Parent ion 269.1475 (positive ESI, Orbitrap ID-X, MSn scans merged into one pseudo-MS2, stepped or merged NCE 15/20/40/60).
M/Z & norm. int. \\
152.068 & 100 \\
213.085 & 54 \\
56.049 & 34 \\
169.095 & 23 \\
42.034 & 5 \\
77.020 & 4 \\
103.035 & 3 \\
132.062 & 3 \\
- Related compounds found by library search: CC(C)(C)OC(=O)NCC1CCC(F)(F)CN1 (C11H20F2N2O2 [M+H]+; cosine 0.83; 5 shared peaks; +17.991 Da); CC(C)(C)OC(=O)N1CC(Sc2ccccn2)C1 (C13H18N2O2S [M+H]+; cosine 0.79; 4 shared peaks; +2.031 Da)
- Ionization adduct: [M+H]+
- What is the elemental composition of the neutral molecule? C11H19F3N2O2
- Molecular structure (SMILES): CC(C)(C)OC(=O)NC1CNCC(C(F)(F)F)C1
